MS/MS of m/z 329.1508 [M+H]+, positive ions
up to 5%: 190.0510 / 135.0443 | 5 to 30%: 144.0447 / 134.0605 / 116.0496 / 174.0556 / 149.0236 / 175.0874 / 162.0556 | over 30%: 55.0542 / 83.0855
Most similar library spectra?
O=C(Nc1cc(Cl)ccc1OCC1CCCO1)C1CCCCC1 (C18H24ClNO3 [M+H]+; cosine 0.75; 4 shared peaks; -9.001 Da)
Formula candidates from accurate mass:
C14H27F2O2PS (-0.7 ppm), C9H25N6O3PS (-3.4 ppm), C18H20N2O4 (+3.7 ppm); 25 CHNOPSFCl formulas within 5 ppm
Anyone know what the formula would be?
C18H20N2O4
From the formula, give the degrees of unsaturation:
10
Structure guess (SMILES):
c1(-c2cc(CNC(=O)CC3CCCC3)no2)ccc2c(c1)OCO2
MS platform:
Orbitrap ID-X
Energy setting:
60% (normalized)
